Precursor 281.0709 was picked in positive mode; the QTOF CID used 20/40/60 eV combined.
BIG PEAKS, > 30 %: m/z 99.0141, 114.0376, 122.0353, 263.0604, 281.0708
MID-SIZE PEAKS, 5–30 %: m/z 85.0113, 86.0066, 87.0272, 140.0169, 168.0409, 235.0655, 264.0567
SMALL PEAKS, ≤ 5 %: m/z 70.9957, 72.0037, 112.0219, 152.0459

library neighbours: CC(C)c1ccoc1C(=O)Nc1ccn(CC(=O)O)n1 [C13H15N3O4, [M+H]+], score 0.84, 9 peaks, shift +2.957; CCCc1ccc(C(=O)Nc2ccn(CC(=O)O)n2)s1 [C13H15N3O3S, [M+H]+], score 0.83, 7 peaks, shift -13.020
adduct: [M+H]+
formula: C11H12N4O3S
fragments: 263.0604 C11H11N4O2S+, 122.0353 C5H4N3O+, 114.0376 C5H8NS+
rdbe: 8
smiles: CCc1ncsc1C(=O)Nc1ccn(CC(=O)O)n1
name: 2-[3-(4-ethyl-1,3-thiazole-5-amido)-1H-pyrazol-1-yl]acetic acid
